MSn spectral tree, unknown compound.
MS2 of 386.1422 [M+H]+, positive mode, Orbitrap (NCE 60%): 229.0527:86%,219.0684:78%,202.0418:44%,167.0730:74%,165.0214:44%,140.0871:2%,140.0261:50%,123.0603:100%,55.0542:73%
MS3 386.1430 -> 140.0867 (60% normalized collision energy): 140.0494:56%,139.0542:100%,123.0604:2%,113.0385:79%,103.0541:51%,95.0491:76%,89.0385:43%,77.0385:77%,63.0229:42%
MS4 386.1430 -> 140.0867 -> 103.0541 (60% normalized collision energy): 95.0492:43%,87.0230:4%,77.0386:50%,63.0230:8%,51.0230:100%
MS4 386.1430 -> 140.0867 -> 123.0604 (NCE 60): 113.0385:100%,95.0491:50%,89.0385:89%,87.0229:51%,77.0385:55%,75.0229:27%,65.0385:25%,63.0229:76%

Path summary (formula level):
C21H22ClFN3O+ -(C13H11ClN2O)-> C8H11FN+ -(FH4N)-> C8H7+
C21H22ClFN3O+ -(C13H11ClN2O)-> C8H11FN+ -(H3N)-> C8H8F+
{"formula": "C21H21ClFN3O", "smiles": "N#Cc1cc(Cl)ccc1N1CCC(C(=O)NCCc2ccccc2F)CC1"}
